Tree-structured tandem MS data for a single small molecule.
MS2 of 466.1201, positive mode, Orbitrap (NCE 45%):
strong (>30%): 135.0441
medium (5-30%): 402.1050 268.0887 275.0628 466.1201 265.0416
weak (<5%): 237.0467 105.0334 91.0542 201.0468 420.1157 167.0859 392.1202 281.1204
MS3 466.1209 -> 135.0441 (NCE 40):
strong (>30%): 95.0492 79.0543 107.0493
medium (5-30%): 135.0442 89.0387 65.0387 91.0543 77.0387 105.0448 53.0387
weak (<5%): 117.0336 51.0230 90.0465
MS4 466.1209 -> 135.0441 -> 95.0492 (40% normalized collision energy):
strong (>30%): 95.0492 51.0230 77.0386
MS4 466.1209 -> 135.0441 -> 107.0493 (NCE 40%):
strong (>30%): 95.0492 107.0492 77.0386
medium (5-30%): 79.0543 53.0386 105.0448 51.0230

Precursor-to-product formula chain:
C29H21ClNO3+ -(C21H14ClNO)-> C8H7O2+ -(C2O)-> C6H7O+
C29H21ClNO3+ -(C21H14ClNO)-> C8H7O2+ -(CO)-> C7H7O+
Adduct: [M+H]+
Formula: C29H20ClNO3
Smiles: C1(=O)C(=C(c2ccccc2)c2ccc(Cl)cc2)c2ccccc2N1Cc1cccc(C(=O)O)c1
